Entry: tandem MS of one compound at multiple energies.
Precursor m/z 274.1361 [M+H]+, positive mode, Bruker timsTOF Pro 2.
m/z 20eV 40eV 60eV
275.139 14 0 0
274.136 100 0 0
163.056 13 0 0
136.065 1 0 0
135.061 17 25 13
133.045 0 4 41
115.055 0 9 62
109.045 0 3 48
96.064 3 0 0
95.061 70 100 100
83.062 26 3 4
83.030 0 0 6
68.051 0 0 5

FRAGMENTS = 163.056 C10H8FO+; 135.061 C9H8F+; 133.045 C9H6F+; 115.055 C9H7+; 109.045 C7H6F+; 83.062 C4H7N2+
FORMULA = C15H16FN3O
NAME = 1-(4-fluorophenyl)-N-[(1-methyl-1H-pyrazol-4-yl)methyl]cyclopropane-1-carboxamide
SMILES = Cn1cc(CNC(=O)C2(c3ccc(F)cc3)CC2)cn1
